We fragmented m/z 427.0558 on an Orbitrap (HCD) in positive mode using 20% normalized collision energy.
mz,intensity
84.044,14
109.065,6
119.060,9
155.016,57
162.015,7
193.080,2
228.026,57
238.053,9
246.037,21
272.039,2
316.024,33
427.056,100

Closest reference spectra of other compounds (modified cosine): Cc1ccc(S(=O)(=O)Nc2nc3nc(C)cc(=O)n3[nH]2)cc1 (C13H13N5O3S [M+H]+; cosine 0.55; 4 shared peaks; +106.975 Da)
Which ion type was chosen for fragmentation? [M+H]+
Neutral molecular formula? C16H18N4O4S3
Name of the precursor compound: N-[5-(ETHYLSULFANYL)-1,3,4-THIADIAZOL-2-YL]-1-(4-METHYLBENZENESULFONYL)-5-OXOPYRROLIDINE-2-CARBOXAMIDE
Please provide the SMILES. CCSc1nnc(NC(=O)C2CCC(=O)N2S(=O)(=O)c2ccc(C)cc2)s1
